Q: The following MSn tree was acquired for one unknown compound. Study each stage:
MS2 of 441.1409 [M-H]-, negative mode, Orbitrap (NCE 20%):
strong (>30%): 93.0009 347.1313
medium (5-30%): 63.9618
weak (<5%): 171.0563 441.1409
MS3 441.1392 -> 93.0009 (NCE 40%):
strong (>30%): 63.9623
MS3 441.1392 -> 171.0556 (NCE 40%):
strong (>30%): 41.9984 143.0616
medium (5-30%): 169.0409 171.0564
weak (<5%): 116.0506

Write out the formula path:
C22H22FN4O3S- -(C20H17FN4O)-> C2H5O2S-
Empirical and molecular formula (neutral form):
C22H23FN4O3S
Assigned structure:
CCS(=O)(=O)N1CCCc2cc(NC(=O)c3cc(-c4ccc(F)cc4)nn3C)ccc21
